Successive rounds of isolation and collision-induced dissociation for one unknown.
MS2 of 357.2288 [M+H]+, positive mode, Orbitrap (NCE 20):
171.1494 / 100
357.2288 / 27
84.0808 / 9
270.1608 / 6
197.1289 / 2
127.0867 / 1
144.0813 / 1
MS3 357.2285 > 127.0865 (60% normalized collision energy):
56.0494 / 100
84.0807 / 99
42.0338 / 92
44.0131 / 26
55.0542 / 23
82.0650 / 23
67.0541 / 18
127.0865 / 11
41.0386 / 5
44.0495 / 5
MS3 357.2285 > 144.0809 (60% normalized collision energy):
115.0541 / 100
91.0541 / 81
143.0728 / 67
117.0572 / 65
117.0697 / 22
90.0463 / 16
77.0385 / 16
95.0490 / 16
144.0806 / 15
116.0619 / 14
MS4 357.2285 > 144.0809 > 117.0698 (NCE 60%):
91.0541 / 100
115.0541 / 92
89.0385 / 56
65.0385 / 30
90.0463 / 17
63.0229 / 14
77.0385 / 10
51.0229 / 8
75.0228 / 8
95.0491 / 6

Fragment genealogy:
C20H29N4O2+ -(C14H18N2O)-> C6H11N2O+
C20H29N4O2+ -(C10H19N3O2)-> C10H10N+ -(CHN)-> C9H9+
Formula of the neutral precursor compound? C20H28N4O2. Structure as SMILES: O=C(NCCc1c[nH]c2ccccc12)N1CCCC1CN1CCOCC1.
